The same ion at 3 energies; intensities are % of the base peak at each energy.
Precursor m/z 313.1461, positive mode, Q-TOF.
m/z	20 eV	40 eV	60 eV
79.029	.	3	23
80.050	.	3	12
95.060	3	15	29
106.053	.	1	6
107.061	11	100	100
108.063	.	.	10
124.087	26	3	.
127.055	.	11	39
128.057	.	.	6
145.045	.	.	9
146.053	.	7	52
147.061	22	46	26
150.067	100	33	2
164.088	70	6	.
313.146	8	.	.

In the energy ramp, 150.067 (C7H8N3O+) starts as the base peak and 107.061 (C6H7N2+) ends as it.
What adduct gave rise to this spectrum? [M+H]+
Which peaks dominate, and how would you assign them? 164.088 C10H11FN+, 150.067 C7H8N3O+, 147.061 C10H8F+, 146.053 C10H7F+, 127.055 C10H7+, 124.087 C6H10N3+, 107.061 C6H7N2+, 95.060 C5H7N2+
Which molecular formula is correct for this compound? C17H17FN4O
Structure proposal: O=C(NCCc1cnccn1)NC1C2Cc3cc(F)ccc3C21
